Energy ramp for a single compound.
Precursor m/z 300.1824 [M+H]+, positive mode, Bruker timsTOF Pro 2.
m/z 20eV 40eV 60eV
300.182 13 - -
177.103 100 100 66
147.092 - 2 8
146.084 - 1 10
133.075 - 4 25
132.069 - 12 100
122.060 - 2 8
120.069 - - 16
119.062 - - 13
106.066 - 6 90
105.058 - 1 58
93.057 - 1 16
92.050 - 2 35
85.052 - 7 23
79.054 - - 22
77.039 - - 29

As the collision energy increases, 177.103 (C10H13N2O+) gives way to 132.069 (C8H8N2+) as the dominant ion.
1. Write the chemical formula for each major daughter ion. 177.103 C10H13N2O+, 146.084 C9H10N2+, 132.069 C8H8N2+, 120.069 C7H8N2+, 119.062 C7H7N2+, 105.058 C7H7N+, 92.050 C6H6N+, 77.039 C6H5+
2. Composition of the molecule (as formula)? C16H21N5O
3. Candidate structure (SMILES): Cc1cc(NCc2ccc(N3CCOCC3)nc2)nc(C)n1
